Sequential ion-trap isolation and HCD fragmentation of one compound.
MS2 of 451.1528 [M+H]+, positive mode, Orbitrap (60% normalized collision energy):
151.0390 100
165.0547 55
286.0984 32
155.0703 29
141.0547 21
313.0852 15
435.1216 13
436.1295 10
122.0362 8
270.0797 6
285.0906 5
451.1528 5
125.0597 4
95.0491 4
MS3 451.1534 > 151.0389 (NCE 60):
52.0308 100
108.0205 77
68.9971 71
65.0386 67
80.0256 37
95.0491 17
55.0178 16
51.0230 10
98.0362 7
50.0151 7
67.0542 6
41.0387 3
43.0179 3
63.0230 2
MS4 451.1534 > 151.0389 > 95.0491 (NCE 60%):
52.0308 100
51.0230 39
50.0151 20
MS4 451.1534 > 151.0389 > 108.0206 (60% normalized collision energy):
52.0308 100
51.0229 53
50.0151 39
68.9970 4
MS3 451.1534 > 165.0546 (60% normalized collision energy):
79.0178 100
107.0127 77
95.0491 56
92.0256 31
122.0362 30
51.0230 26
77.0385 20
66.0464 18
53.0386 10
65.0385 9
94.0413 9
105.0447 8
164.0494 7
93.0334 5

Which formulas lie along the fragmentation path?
C24H24ClN4O3+ -(C16H17ClN4)-> C8H7O3+ -(C2O2)-> C6H7O+
C24H24ClN4O3+ -(C16H17ClN4)-> C8H7O3+ -(C2H3O)-> C6H4O2+
C24H24ClN4O3+ -(C15H15ClN4)-> C9H9O3+
Q: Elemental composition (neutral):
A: C24H23ClN4O3
Q: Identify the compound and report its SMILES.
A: COc1cc(OC)cc(C(=O)Nc2ccc(Cl)c(-c3nc4ccc(N(C)C)cc4[nH]3)c2)c1
Q: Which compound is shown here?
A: HhAntag
